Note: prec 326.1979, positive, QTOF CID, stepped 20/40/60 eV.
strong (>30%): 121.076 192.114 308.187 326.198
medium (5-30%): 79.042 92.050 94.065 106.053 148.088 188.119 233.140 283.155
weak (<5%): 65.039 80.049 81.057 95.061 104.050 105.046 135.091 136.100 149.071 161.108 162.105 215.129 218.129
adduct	[M+H]+
formula	C18H23N5O
smiles	CN(C)c1ccnc(C(=O)N2CCN(Cc3cccnc3)CC2)c1
name	N,N-dimethyl-2-{4-[(pyridin-3-yl)methyl]piperazine-1-carbonyl}pyridin-4-amine
